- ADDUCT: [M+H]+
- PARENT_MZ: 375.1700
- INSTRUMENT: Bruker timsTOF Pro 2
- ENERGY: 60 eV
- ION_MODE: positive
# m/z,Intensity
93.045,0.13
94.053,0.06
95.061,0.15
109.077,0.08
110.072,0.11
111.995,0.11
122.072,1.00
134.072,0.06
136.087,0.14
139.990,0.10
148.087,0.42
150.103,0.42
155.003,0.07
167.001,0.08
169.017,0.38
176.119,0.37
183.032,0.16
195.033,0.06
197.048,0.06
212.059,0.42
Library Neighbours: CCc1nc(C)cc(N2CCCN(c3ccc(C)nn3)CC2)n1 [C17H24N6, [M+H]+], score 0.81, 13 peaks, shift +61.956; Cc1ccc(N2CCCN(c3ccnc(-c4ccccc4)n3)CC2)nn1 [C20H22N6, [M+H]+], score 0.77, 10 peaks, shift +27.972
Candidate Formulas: C19H26F3O2P (+1.3 ppm), C18H23ClN6O (+1.4 ppm), C23H25ClF2 (+3.8 ppm), C18H28FO5P (-8.3 ppm); 91 CHNOPSFCl formulas within 10 ppm
Formula: C18H23ClN6O
Precursor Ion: C18H24ClN6O+
Rdbe: 10
Smiles: Cc1ccc(N2CCCN(c3ncc(C(=O)N(C)C)cc3Cl)CC2)nn1
